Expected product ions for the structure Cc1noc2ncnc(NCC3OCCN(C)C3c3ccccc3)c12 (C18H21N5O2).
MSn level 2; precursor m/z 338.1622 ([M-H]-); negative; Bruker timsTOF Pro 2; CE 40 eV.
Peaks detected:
147.0314	11
148.0397	74
161.0472	65
191.0577	6
249.0786	29
263.0940	100
265.1093	6
338.1618	10
